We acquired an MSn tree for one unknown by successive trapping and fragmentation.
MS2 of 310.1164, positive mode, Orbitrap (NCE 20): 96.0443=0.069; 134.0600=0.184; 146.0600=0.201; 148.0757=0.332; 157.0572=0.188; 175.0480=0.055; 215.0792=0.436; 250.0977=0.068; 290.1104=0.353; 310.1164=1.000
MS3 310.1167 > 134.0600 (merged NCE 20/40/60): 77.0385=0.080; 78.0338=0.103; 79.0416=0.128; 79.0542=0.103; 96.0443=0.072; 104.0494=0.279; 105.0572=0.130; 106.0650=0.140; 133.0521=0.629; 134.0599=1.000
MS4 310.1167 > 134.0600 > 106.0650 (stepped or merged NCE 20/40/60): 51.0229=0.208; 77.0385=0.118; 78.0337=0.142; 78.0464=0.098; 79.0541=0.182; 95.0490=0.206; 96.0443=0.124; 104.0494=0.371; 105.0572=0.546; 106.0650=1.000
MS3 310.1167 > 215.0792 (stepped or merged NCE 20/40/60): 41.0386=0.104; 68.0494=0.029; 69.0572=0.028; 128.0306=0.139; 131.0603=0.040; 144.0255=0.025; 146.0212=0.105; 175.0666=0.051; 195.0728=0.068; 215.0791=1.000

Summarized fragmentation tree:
C15H15F3N3O+ -(C7H7F3N2)-> C8H8NO+ -(CO)-> C7H8N+
C15H15F3N3O+ -(C5H5NO)-> C10H10F3N2+
How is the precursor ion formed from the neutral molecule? [M+H]+
Top-ranked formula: C15H14F3N3O
Please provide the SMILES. C1(COc2cccnc2)CN(c2ncccc2C(F)(F)F)C1
